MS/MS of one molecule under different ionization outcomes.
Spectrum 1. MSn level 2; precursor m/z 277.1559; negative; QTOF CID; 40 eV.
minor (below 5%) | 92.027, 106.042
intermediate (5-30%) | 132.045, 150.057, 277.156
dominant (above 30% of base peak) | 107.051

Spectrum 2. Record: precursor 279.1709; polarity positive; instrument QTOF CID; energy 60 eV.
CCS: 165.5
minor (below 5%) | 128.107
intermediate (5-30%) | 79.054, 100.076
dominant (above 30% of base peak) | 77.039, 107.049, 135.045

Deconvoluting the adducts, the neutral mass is 278.1632 from 277.1559 as [M-H]-, 278.1636 from 279.1709 as [M+H]+.
formula	C15H22N2O3
fragments	from the [M+H]+ precursor, 135.045 C8H7O2+, 107.049 C7H7O+, 100.076 C5H10NO+, 79.054 C6H7+, 77.039 C6H5+
smiles	O=C(NCCCN1CCOCC1)c1ccc(C)cc1O
